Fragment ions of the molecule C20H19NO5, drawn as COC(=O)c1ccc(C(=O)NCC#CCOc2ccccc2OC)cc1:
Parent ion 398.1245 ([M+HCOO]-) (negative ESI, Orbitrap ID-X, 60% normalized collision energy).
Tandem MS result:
large (30-100%):
44.9976 [CHO2-]	108.0207 [C6H4O2-]
medium (5-30%):
123.0441 [C7H7O2-]
small (0-5%):
142.0414 [C10H6O-]
